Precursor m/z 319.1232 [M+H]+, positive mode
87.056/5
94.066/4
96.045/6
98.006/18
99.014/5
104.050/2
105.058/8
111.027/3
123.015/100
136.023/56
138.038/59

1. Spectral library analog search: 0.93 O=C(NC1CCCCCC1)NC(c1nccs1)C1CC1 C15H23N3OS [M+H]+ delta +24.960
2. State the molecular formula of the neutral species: C15H18N4O2S
3. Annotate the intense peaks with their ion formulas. 138.038 C7H8NS+; 136.023 C7H6NS+; 123.015 C6H5NS+
4. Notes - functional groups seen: urea, pyridine, thiazole
5. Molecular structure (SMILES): O=C(NCCOc1cccnc1)NC(c1nccs1)C1CC1
6. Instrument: Bruker timsTOF Pro 2
7. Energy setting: 60 eV
8. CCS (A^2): 167.2
